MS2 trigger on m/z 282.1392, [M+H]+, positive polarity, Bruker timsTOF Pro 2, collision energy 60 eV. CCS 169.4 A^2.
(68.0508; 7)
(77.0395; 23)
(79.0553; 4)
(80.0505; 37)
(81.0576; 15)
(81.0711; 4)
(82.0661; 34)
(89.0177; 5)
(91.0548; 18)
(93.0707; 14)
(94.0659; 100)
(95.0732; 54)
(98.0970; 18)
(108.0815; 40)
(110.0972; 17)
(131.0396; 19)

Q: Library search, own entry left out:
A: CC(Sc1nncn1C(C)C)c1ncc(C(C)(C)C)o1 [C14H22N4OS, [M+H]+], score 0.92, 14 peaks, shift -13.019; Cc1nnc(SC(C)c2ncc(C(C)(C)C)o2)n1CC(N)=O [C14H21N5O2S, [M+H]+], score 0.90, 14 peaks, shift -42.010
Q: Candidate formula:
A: C12H19N5OS
Q: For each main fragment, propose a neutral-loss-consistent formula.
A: 108.0815 C7H10N+; 95.0732 C6H9N+; 94.0659 C6H8N+
Q: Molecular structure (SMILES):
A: CC(Sc1nnc(N)n1C)c1ncc(C(C)(C)C)o1
Q: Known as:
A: 5-{[1-(5-tert-butyl-1,3-oxazol-2-yl)ethyl]sulfanyl}-4-methyl-4H-1,2,4-triazol-3-amine
